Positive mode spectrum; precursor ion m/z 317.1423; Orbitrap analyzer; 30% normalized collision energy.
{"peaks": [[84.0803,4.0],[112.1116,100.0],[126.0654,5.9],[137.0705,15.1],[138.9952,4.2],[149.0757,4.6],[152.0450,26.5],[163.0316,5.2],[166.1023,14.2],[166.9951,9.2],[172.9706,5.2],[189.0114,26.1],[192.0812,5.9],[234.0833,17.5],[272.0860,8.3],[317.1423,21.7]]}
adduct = [M+H]+
neutral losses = C2H7N (dimethylamine or ethylamine) to 272.0860
formula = C16H20N4OS
smiles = CCN1CCC(NC(=O)c2cnc(-c3ccccn3)s2)CC1
